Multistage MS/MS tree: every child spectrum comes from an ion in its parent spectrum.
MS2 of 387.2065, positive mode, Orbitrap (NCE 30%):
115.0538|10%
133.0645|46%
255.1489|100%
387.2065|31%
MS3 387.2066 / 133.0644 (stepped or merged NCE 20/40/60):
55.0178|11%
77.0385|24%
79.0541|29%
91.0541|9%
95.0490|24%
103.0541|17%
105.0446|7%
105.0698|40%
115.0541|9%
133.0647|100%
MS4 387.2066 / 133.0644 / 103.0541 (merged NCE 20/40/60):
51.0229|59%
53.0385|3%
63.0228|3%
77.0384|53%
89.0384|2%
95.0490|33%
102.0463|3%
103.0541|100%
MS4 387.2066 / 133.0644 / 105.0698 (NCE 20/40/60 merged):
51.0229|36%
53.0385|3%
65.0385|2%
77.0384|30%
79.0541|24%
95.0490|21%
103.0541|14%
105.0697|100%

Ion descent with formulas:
C25H27N2O2+, minus C16H18N2O gives C9H9O+, minus CH2O gives C8H7+
C25H27N2O2+, minus C16H18N2O gives C9H9O+, minus CO gives C8H9+
{"adduct": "[M+H]+", "formula": "C25H26N2O2", "smiles": "CCC(CC)(C1=NC2c3ccccc3CC2O1)C1=NC2c3ccccc3CC2O1"}
